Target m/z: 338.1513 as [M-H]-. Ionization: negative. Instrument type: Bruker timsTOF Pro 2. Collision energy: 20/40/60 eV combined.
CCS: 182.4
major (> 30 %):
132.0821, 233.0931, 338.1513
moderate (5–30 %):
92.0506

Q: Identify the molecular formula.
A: C19H21N3O3
Q: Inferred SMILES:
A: O=C(NCCc1ccccn1)C1COCC(=O)N1Cc1ccccc1
Q: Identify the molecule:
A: 4-benzyl-5-oxo-N-[2-(pyridin-2-yl)ethyl]morpholine-3-carboxamide
